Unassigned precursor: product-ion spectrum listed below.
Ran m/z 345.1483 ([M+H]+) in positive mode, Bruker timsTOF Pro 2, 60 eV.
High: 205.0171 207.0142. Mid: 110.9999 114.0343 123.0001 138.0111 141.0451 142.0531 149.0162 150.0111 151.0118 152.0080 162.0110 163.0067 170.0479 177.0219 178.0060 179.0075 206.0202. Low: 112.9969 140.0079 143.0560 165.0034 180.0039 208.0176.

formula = C18H21ClN4O
smiles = n1cc(C(=O)N(CC2CCCN2)C2CC2)cn1-c1ccc(Cl)cc1
